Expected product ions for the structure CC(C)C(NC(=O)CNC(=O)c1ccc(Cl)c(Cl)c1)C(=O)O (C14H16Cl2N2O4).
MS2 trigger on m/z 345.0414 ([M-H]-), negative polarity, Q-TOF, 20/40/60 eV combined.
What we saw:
116.0714[16]
127.0870[5]
144.9612[4]
155.0828[21]
183.9727[8]
201.9835[5]
227.9631[48]
301.0530[34]
345.0428[100]
Collision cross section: 179.2
